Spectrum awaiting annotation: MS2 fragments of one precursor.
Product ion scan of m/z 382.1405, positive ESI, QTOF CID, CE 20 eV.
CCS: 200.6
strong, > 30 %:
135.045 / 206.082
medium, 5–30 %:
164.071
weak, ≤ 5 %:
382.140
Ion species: [M+H]+. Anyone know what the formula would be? C20H19N3O5. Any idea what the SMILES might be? COc1ccccc1C(=O)NCCC(=O)Nc1ccc2c(c1)C(=O)N(C)C2=O.
